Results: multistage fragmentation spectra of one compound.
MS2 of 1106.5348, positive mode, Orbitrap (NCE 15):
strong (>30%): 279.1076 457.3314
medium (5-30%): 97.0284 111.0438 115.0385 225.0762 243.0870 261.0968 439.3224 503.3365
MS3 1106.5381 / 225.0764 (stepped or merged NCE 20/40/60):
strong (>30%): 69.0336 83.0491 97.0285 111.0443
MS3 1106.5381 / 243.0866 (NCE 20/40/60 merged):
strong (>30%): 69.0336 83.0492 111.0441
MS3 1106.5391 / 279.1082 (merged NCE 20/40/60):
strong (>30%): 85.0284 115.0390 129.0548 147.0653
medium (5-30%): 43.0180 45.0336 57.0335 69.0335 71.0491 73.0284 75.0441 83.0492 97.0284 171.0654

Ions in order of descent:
C52H84NO24+, minus C41H69NO18 gives C11H15O6+
C52H84NO24+, minus C41H65NO16 gives C11H19O8+
{"adduct": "[M+NH4]+", "formula": "C52H80O24", "class": "Terpene glycosides", "smiles": "C(=O)(O)C1(C)C(OC2OC(C(=O)O)C(O)C(O)C2O)C(O)CC2(C)C1CCC1(C)C2CC=C2C3CC(C)(C)CCC3(C(=O)OC3OCC(O)C(O)C3OC3OC(C)C(OC4OCC(O)C(O)C4O)C(O)C3O)CCC21C"}
